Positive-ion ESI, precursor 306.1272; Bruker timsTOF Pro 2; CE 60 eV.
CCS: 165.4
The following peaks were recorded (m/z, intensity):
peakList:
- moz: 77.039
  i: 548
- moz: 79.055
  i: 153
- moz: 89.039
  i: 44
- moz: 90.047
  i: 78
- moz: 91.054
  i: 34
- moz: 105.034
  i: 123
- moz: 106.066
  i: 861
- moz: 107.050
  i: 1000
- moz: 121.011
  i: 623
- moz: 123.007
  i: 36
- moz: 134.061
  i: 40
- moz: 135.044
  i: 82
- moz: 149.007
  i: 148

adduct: [M+H]+
formula: C15H19N3O2S
smiles: CC(C)(C)c1noc(CSCc2ccc(C(N)=O)cc2)n1
